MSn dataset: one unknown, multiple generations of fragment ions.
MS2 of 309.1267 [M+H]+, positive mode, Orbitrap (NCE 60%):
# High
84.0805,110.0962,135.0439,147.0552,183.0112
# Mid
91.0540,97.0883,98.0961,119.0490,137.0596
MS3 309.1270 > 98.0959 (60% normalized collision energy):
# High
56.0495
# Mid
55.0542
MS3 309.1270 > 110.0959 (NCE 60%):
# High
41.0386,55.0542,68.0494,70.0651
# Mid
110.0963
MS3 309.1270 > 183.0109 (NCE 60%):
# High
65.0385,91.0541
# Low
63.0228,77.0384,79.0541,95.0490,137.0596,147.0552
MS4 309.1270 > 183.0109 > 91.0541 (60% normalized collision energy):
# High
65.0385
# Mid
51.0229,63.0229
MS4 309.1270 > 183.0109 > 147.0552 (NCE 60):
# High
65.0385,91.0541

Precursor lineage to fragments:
C15H21N2O3S+ -(C9H9NO3S)-> C6H12N+
C15H21N2O3S+ -(C8H9NO3S)-> C7H12N+
C15H21N2O3S+ -(C7H14N2)-> C8H7O3S+ -(CO3S)-> C7H7+
Write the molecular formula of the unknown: C15H20N2O3S. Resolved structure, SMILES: O=S(=O)(c1ccc2c(c1)CCO2)N1CC(N2CCCC2)C1.
